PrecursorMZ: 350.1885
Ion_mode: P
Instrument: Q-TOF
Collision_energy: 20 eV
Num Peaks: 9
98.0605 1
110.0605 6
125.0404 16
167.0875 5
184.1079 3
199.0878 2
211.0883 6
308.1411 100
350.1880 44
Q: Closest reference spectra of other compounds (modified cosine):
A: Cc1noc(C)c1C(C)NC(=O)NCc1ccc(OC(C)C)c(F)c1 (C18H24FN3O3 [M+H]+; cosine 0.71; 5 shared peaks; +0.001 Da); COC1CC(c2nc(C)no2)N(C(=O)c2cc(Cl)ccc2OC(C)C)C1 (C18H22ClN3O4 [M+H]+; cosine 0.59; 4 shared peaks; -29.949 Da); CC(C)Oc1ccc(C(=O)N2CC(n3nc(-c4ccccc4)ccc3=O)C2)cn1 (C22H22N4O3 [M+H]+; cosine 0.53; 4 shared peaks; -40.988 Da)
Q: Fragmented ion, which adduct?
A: [M+H]+
Q: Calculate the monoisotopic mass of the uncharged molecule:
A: 349.1802
Q: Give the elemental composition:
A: C18H24FN3O3
Q: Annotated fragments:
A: 308.1411 C15H19FN3O3+; 211.0883 C10H12FN2O2+; 184.1079 C8H14N3O2+; 167.0875 C10H12FO+; 125.0404 C7H6FO+; 110.0605 C6H8NO+
Q: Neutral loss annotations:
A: C3H6 (propene) to 308.1411
Q: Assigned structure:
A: Cc1noc(C)c1CN(C)C(=O)NCc1ccc(OC(C)C)c(F)c1
